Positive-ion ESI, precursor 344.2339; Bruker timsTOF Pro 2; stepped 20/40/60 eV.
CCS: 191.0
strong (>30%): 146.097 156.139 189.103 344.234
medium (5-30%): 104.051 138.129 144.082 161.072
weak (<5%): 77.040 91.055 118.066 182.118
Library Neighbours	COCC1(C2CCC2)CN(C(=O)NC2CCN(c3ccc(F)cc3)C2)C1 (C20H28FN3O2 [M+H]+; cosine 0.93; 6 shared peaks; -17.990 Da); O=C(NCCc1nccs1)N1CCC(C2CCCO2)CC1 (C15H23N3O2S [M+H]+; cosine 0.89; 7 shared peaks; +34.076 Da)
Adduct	[M+H]+
Formula	C20H29N3O2
Diagnostic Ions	77.040 = phenyl
Smiles	O=C(NC1CCN(c2ccccc2)C1)N1CCC(C2CCCO2)CC1
